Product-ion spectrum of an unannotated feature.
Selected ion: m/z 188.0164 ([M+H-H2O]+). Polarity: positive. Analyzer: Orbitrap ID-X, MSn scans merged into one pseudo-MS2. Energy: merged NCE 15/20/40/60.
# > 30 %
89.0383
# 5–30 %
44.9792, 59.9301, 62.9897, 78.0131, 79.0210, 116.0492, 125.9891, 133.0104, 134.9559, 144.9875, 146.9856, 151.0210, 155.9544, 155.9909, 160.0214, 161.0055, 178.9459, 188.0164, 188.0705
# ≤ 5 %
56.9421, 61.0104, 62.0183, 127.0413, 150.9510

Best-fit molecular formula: C10H7NO2S
Identify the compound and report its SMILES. O=C(O)c1ncsc1-c1ccccc1
